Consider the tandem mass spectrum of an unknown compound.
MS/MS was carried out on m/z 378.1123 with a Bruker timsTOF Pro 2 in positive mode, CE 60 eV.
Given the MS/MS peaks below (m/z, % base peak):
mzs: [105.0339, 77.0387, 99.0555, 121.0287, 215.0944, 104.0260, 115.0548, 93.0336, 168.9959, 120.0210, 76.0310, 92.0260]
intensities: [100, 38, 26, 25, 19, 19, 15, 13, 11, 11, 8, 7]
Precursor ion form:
[M+H]+
Neutral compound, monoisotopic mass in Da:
377.1045
MolecularFormula:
C17H19N3O5S
How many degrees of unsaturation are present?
10
Write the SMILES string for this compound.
O1CCN(C(=O)c2cccc(S(=O)(=O)N3CCNC(=O)C3)c2)C(C#C)C1
